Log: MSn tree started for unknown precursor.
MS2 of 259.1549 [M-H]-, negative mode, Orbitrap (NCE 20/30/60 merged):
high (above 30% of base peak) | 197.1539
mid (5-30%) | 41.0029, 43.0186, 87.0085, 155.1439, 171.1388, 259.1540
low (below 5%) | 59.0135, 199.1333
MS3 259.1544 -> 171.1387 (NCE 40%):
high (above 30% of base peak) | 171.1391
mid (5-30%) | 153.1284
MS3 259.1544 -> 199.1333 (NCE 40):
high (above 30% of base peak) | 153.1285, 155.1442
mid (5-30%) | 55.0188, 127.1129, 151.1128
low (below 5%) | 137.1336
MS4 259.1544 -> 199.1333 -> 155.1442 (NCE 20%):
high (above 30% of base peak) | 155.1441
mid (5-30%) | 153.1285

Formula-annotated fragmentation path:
C13H23O5- -(C3H4O3)-> C10H19O2-
C13H23O5- -(C2H4O2)-> C11H19O3- -(CO2)-> C10H19O-
{"formula": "C13H24O5", "smiles": "CCCCCCCCC(C(=O)O)C(O)CC(=O)O"}
